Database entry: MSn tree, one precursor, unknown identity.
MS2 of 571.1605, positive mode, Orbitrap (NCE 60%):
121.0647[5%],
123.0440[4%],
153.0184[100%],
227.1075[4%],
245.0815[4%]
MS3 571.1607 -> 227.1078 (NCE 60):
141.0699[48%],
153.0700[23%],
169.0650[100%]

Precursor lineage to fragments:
C32H27O10+ -(C17H12O8)-> C15H15O2+
adduct	[M+H]+
formula	C32H26O10
class	Biflavonoids and polyflavonoids
smiles	COc1ccc(C2Oc3cc(O)cc(O)c3C(=O)C2C2C(=O)c3c(O)cc(O)cc3OC2c2ccc(OC)cc2)cc1
name	(-)-CHAMAEJASMENIN B
main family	Thymelaeaceae
